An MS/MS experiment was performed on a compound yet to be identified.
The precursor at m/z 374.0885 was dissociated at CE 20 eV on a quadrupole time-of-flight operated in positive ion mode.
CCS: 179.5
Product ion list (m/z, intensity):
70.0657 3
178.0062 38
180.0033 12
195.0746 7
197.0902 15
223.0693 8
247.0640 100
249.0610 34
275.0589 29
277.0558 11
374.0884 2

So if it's [M+H]+, the molecule itself is 374.0885 - 1.0073 = 373.0812 Da.
10 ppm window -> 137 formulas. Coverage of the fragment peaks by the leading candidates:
C11H12F5N5O4 +0.7 ppm, 100%
C19H19NO3S2 +1.6 ppm, 100%
C16H15ClF3N3O2 +2.0 ppm, 100%
Tie-break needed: C16H15ClF3N3O2 = C11H12F5N5O4 on fragment coverage. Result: C16H15ClF3N3O2 (+2.0 ppm, RDBE 9).
Assigned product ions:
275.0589 C14H12ClN2O2+, loss of C2H4F3N
70.0657 C4H8N+, loss of C12H8ClF3N2O2; pyrrolinium (proline/pyrrolidine immonium)
Substructures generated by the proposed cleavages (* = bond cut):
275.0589 *C(=O)C1CCCN1C(=O)c1[nH]c2ccccc2c1Cl
70.0657 *C1CCCN1*
This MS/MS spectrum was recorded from O=C(NCC(F)(F)F)C1CCCN1C(=O)c1[nH]c2ccccc2c1Cl, which has the formula C16H15ClF3N3O2.
